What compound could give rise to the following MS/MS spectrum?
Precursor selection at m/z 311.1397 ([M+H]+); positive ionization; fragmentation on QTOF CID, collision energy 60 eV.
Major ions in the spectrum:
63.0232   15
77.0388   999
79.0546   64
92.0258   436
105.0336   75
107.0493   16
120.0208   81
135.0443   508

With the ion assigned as [M+H]+, the free molecule has mass 311.1397 - 1.0073 = 310.1324.
Mass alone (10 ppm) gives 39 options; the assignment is C18H18N2O3, error +2.2 ppm, RDBE 11.
Interpreting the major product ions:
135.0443 C8H7O2+, loss of C10H12N2O; methylenedioxybenzyl or methoxybenzoyl
120.0208 C7H4O2+, loss of C11H15N2O
105.0336 C7H5O+, loss of C11H14N2O2; benzoyl
92.0258 C6H4O+, loss of C12H15N2O2
79.0546 C6H7+, loss of C12H12N2O3
77.0388 C6H5+, loss of C12H14N2O3; phenyl
Annotated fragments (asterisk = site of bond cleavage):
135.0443 *C(=O)c1ccccc1OC
120.0208 *Oc1ccccc1C(*)=O
105.0336 *c1ccccc1OC
92.0258 *Oc1ccccc1*
Best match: COc1ccccc1C(=O)N1CC(C)C(=O)Nc2ccccc21 [C18H18N2O3]
